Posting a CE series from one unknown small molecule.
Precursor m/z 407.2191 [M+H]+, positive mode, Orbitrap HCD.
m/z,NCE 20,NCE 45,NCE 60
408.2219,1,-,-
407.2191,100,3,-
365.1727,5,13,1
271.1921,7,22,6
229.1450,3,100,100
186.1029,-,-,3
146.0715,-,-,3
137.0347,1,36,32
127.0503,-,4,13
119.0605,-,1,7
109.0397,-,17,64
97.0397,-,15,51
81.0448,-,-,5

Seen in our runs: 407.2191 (C22H27N6O2+) tops the low-energy scan, 229.1450 (C13H17N4+) tops the high-energy scan.
Top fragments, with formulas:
365.1727 C19H21N6O2+, 271.1921 C16H23N4+, 229.1450 C13H17N4+, 137.0347 C6H5N2O2+, 109.0397 C5H5N2O+, 97.0397 C4H5N2O+
Proposed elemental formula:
C22H26N6O2
Structure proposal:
CC(C)n1c(N2CC3CN(C(=O)Cn4ncccc4=O)CC3C2)nc2ccccc21
